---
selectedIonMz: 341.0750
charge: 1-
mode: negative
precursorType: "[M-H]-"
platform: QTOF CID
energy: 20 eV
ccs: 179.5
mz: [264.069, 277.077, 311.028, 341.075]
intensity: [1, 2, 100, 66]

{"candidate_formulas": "C13H18N4O3S2 (+0.7 ppm), C8H18F4N4O2S2 (+4.5 ppm), C11H15N6O5P (-5.5 ppm); 105 CHNOPSFCl formulas within 10 ppm", "formula": "C13H18N4O3S2", "fragments": "311.028 C11H11N4O3S2-", "groups": "aniline nitrogen, sulfonamide, benzene ring, imidazole", "smiles": "Cc1nc(S(=O)(=O)Nc2cccc(N=S(C)(C)=O)c2)cn1C"}
